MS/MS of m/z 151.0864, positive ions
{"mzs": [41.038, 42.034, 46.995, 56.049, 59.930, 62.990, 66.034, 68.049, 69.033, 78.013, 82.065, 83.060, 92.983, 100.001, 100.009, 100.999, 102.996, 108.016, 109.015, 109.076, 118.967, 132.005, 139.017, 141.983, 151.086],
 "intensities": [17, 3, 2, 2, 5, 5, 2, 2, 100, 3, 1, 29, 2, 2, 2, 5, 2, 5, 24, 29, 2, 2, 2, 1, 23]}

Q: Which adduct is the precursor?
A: [M+H-H2O]+
Q: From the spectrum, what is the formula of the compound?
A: C8H12N2O2
Q: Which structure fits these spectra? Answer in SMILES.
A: Cc1ccn(C(C)CC(=O)O)n1
Q: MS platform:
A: Orbitrap ID-X, MSn scans merged into one pseudo-MS2
Q: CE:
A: NCE 20/30/40/60 merged
